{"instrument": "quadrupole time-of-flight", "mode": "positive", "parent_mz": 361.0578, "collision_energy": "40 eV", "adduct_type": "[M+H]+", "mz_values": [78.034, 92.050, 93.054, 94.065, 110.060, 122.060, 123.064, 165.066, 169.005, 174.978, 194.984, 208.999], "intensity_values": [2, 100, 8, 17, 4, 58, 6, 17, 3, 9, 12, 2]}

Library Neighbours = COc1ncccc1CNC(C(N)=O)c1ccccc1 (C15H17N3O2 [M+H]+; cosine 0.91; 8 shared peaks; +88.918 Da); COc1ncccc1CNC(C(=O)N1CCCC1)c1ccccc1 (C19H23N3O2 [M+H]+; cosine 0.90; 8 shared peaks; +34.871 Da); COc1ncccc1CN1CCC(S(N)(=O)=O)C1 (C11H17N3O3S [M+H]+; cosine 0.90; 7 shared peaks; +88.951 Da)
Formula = C13H11F3N4O3S
Groups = amide, methoxy, pyridine, thiazole, trifluoromethyl
Name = N'-[(2-methoxypyridin-3-yl)methyl]-N-[4-(trifluoromethyl)-1,3-thiazol-2-yl]ethanediamide
Smiles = COc1ncccc1CNC(=O)C(=O)Nc1nc(C(F)(F)F)cs1
